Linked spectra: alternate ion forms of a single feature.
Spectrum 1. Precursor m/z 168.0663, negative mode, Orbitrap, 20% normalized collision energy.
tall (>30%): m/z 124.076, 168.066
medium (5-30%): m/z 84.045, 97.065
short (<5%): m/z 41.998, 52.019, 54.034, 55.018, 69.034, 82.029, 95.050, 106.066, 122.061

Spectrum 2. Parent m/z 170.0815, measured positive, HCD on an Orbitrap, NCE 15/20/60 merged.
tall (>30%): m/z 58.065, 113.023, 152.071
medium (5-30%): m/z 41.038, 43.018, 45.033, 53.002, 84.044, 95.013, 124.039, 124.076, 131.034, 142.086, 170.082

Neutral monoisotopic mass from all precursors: 169.0736 from 168.0663 as [M-H]-, 169.0742 from 170.0815 as [M+H]+.
formula: C8H11NO3
fragments: from the [M-H]- precursor, 124.076 C7H10NO-; 106.066 C7H8N-; 95.050 C6H7O-; 84.045 C4H6NO-; 41.998 CNO-
smiles: O=C(O)C1(C(=O)NC2CC2)CC1
